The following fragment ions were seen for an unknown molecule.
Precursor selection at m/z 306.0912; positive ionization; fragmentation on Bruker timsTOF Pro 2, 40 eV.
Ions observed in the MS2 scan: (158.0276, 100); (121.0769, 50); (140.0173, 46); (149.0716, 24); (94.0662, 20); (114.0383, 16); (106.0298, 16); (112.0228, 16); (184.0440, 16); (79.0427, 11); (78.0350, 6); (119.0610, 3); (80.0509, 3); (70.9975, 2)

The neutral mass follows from [M+H]+ as 306.0912 - 1.0073 = 305.0839 Da.
My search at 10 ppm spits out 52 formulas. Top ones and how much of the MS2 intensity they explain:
C14H15N3O3S +1.7 ppm, 99%
C11H16FN3O4S -2.1 ppm, 100%
C9H10F3N7O2 -2.9 ppm, 95%
C9H16ClN7OS +4.5 ppm, 99%
C8H16N7O2PS +5.1 ppm, 99%
Rather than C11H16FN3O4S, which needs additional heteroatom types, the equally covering C14H15N3O3S is selected (+1.7 ppm, RDBE 9).
Peak-by-peak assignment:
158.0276 C6H8NO2S+, loss of C8H8N2O
149.0716 C8H9N2O+, loss of C6H7NO2S
140.0173 C6H6NOS+, loss of C8H10N2O2
121.0769 C7H9N2+, loss of C7H7NO3S
114.0383 C5H8NS+, loss of C9H8N2O3
Cleavage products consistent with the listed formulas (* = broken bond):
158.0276 *OC(=O)c1sc(C)nc1C
149.0716 *CCNC(=O)c1ccncc1
140.0173 *C(=O)c1sc(C)nc1C
114.0383 *c1sc(C)nc1C
Formula C14H15N3O3S - structure n1c(C)sc(C(=O)OCCNC(=O)c2ccncc2)c1C.
